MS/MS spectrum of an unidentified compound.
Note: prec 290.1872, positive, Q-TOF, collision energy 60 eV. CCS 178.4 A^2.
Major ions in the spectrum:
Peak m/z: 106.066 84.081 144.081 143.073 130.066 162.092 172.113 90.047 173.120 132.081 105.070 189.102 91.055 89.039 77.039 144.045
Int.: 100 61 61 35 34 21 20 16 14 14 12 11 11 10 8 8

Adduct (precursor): [M+H]+. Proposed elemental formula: C16H23N3O2. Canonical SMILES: CCNC(=O)Cc1ccc(NC2CCCCNC2=O)cc1.
